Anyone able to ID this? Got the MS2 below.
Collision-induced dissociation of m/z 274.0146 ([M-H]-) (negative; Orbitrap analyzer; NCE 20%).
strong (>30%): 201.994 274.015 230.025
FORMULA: C11H8F3NO2S
SMILES: O=C(O)CCc1nc2cc(C(F)(F)F)ccc2s1
